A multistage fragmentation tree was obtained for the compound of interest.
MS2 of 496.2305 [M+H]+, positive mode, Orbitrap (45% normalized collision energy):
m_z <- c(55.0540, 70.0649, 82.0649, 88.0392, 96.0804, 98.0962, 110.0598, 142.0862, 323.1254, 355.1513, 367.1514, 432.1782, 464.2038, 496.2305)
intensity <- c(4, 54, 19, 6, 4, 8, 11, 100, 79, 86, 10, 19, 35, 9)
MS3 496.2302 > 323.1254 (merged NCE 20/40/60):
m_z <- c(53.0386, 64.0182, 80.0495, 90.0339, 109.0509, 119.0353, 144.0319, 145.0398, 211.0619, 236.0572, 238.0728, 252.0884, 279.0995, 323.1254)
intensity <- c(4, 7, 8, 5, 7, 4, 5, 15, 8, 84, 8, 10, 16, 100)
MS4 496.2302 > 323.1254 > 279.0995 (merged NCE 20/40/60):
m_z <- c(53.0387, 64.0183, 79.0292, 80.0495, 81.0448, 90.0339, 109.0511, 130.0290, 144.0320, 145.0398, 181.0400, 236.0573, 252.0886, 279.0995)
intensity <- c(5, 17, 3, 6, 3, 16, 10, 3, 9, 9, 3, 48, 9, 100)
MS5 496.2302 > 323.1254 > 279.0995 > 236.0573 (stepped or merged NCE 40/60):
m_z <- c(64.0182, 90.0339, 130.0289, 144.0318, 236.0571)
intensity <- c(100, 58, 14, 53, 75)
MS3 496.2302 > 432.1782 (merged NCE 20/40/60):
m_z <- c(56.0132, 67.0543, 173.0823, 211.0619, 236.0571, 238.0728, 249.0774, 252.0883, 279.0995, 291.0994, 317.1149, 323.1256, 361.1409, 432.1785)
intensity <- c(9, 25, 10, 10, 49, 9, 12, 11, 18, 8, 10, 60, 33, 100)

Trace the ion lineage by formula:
C24H30N7O5+ -(C8H15NO3)-> C16H15N6O2+ -(C2H4O)-> C14H11N6O+ -(C2H5N)-> C12H6N5O+
C24H30N7O5+ -(C2H8O2)-> C22H22N7O3+
FORMULA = C24H29N7O5
SMILES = C1CN(C(=O)OC)CCC1n1ncc2c(N3CCOCC3)nc(-c3ccc(NC(=O)OC)cc3)nc21
